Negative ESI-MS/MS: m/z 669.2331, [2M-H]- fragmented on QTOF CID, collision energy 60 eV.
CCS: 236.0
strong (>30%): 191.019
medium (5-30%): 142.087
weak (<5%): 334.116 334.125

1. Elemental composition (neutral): C12H16F3N5O3
2. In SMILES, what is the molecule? CC1CN(C(=O)NCc2nc(C(F)(F)F)n[nH]2)CCC1C(=O)O
